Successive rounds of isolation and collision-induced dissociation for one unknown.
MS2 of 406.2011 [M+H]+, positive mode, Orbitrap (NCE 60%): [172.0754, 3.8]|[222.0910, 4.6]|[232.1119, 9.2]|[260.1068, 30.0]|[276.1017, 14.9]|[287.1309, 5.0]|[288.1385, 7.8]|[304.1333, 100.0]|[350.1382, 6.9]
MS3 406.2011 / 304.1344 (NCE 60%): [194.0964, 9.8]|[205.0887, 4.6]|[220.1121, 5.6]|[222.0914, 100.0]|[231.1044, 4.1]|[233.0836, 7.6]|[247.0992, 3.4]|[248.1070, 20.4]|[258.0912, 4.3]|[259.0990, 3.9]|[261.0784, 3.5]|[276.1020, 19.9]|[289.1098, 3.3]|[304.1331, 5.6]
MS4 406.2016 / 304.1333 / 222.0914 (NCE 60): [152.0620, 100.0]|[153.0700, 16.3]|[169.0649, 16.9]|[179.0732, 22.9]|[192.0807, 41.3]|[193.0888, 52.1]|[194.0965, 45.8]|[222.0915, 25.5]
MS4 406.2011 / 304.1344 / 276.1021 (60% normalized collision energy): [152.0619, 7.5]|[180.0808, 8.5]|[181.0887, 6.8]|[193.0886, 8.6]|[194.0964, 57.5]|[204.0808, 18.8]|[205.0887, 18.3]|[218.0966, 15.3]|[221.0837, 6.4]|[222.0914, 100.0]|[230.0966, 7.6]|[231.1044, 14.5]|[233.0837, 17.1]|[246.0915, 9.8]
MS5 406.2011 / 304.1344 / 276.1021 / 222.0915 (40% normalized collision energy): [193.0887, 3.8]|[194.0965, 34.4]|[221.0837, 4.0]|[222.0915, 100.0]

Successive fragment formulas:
C25H28NO4+, minus C5H10O2 gives C20H18NO2+, minus C5H6O gives C15H12NO+
C25H28NO4+, minus C5H10O2 gives C20H18NO2+, minus C2H4 gives C18H14NO2+, minus C3H2O gives C15H12NO+
1. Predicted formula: C25H27NO4
2. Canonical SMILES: Cc1nc2ccccc2c(-c2ccc3c(c2)CCCO3)c1C(OC(C)(C)C)C(=O)O
